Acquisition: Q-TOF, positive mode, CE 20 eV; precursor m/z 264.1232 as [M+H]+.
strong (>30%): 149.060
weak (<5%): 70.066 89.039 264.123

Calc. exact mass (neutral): 263.1158. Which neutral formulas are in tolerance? C14H17NO4 (+0.6 ppm), C7H14F5N5 (-3.9 ppm), C12H16F3NO2 (+9.9 ppm); 15 CHNOPSFCl formulas within 10 ppm. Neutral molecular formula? C14H17NO4. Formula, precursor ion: C14H18NO4+. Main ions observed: 149.060 C9H9O2+. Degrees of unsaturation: 7. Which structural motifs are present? carboxylic acid; amide; methoxy; benzene ring; pyrrolidine. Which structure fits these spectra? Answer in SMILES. COCc1ccc(C(=O)N2CCCC2C(=O)O)cc1.
